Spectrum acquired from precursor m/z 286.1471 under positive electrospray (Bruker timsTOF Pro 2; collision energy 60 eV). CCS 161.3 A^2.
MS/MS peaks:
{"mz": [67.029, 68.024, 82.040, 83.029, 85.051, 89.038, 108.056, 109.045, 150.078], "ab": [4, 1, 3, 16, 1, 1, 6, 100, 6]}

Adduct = [M+H]+
Fragments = 150.078 C6H8N5+, 109.045 C7H6F+
Diagnostic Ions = 109.045 = fluorobenzyl
Formula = C15H16FN5
Smiles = Cc1cc(NC(C)Cc2ccc(F)cc2)n2ncnc2n1
